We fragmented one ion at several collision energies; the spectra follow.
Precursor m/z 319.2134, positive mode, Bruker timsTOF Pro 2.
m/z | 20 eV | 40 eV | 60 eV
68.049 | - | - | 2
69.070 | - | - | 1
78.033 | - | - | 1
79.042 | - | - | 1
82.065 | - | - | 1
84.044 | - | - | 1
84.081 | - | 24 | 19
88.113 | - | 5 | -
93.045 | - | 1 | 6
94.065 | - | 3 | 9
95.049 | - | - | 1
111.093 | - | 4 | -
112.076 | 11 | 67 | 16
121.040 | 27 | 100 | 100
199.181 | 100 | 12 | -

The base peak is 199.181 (C11H23N2O+) when the collision energy is low and 121.040 (C6H5N2O+) when it is high.
adduct: [M+H]+
formula: C17H26N4O2
smiles: CC(C)C(C)NC(=O)C1CCN(C(=O)Nc2ccncc2)CC1
